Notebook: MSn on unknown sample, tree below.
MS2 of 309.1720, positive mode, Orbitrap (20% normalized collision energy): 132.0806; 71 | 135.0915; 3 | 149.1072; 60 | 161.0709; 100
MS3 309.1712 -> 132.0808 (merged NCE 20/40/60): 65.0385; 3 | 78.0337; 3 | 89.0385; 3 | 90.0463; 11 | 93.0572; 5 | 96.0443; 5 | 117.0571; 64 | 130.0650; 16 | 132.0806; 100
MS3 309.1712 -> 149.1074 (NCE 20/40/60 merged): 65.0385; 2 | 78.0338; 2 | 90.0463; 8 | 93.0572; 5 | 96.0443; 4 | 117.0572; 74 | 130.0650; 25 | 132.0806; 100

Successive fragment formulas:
C18H21N4O+ -(C9H11N3O)-> C9H10N+
C18H21N4O+ -(C9H8N2O)-> C9H13N2+
1. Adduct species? [M+H]+
2. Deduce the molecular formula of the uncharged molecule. C18H20N4O
3. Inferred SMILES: O=C(Nc1ccc2c(n1)CCC2)NC(c1ccccn1)C1CC1
